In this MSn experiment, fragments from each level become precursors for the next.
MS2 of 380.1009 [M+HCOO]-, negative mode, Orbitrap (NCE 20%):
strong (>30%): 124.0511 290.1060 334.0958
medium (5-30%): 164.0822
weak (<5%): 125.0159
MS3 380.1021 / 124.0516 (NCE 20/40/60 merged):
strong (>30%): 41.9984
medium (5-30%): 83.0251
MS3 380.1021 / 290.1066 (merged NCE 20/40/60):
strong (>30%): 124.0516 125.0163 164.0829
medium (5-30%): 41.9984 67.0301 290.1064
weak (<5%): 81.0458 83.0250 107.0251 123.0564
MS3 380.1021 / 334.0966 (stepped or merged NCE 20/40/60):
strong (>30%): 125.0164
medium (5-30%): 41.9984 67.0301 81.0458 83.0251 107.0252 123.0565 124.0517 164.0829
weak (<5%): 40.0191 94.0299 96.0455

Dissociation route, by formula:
C17H19ClN3O5-, minus C12H13ClO4 gives C5H6N3O-
C17H19ClN3O5-, minus C2H2O4 gives C15H17ClN3O-
C17H19ClN3O5-, minus CH2O2 gives C16H17ClN3O3-
- Which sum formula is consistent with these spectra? C16H18ClN3O3
- Best-matching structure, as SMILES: c1ccc(CC(C)(C)NC(=O)Cn2ccc(C(=O)O)n2)c(Cl)c1
